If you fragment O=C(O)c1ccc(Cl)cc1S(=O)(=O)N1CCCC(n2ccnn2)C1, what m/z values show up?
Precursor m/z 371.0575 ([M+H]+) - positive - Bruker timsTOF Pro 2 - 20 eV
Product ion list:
strong (>30%): 302.025 [C12H13ClNO4S+]
medium (5-30%): 84.082 [C5H10N+] 218.952 [C7H4ClO4S+] 284.015 [C12H11ClNO3S+] 353.046 [C14H14ClN4O3S+] 371.058 [C14H16ClN4O4S+]
weak (<5%): 241.968 [C9H5ClNO3S+] 325.041
CCS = 178.8
